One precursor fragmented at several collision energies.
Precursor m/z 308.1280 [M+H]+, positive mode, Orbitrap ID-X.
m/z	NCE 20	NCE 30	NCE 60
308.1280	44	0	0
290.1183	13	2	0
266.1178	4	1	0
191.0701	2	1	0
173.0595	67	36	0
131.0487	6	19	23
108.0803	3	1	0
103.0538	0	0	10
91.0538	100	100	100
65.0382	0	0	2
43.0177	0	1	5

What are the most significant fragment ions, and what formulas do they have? 290.1183 C19H16NO2+; 173.0595 C11H9O2+; 131.0487 C9H7O+; 91.0538 C7H7+. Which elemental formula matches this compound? C19H17NO3. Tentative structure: CC(=O)C1=C(O)C(=O)N(Cc2ccccc2)C1c1ccccc1.
